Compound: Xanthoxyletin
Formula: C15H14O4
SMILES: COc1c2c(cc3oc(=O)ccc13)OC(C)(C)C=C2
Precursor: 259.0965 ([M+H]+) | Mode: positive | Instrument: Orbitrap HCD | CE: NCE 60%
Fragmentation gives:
(128.062, 0.08) C10H8+
(145.065, 0.12)
(171.081, 0.08) C12H11O+
(173.060, 0.12) C11H9O2+
(201.055, 0.40) C12H9O3+
(203.034, 0.11) C11H7O4+
(213.055, 0.08) C13H9O3+
(227.071, 0.16) C14H11O3+
(229.050, 1.00) C13H9O4+
(243.066, 0.12) C14H11O4+
